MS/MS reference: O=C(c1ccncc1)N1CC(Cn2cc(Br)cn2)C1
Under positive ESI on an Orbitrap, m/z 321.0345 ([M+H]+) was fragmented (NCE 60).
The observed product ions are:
above 30% of base peak	79.0414 [C5H5N+] 107.0364 [C6H5NO+] 135.0551 [C7H7N2O+]
5-30%	80.0493 [C5H6N+] 106.0285 [C6H4NO+] 111.0313 158.9551 [C4H4BrN2+] 241.9924 [C8H9BrN3O+]
below 5%	78.0336 [C5H4N+] 96.0442 [C5H6NO+] 120.0806 130.0650 147.0915 [C9H11N2+] 175.0865 [C10H11N2O+] 184.9709 [C6H6BrN2+]
